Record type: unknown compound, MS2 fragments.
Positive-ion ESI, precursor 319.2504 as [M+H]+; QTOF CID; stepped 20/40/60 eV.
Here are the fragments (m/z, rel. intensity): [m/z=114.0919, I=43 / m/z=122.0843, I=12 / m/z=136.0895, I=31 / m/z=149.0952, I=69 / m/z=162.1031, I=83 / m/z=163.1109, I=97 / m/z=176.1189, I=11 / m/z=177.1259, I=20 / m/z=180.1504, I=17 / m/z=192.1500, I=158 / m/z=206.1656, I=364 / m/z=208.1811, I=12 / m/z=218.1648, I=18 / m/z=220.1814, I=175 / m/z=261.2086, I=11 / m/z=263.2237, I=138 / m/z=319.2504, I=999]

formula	C18H30N4O
smiles	c1(N2CCCN(C(=O)CC)CC2)nc(C)c(CC(C)C)c(C)n1
